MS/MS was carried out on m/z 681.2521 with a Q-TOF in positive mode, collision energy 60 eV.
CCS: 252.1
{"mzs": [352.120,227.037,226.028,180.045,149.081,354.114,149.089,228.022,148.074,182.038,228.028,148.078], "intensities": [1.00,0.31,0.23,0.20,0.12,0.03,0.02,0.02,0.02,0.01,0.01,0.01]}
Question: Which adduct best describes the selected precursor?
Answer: [2M+Na]+
Question: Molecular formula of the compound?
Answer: C16H19N5OS
Question: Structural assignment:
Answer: CC(C)N1CCC(Sc2nnc3n(C)c4ccccc4n23)C1=O
